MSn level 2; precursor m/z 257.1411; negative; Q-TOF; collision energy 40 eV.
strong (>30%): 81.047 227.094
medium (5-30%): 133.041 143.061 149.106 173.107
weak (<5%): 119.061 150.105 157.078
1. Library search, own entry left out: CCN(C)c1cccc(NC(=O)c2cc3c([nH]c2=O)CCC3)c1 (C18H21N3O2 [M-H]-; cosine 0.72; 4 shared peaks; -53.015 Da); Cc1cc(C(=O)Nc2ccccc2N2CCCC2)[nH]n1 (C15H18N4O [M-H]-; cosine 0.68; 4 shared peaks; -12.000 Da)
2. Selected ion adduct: [M-H]-
3. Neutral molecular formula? C14H18N4O
4. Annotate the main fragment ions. 227.094 C12H11N4O-, 143.061 C9H7N2-, 81.047 C4H5N2-
5. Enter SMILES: CCN(C)c1cccc(NC(=O)c2cc(C)n[nH]2)c1
6. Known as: N-{3-[ethyl(methyl)amino]phenyl}-3-methyl-1H-pyrazole-5-carboxamide
